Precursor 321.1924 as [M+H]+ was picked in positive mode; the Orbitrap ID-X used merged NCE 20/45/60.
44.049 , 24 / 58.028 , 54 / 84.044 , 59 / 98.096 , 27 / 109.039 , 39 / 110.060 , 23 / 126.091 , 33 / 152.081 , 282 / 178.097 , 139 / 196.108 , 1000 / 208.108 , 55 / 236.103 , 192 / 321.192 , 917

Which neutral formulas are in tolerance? C16H24N4O3 (+0.9 ppm), C10H25N8O2P (+4.1 ppm), C15H29ClN2O3 (-4.8 ppm); 10 CHNOPSFCl formulas within 5 ppm. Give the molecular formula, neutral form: C16H24N4O3. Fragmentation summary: 236.103 C11H14N3O3+; 208.108 C10H14N3O2+; 196.108 C9H14N3O2+; 178.097 C9H12N3O+; 152.081 C7H10N3O+; 109.039 C5H5N2O+; 84.044 C4H6NO+; 58.028 C2H4NO+. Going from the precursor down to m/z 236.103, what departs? C5H11N. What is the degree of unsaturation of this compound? 7. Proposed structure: Cc1cc(=O)n(CC(=O)NC2CCCC2)c(N2CCOCC2)n1.
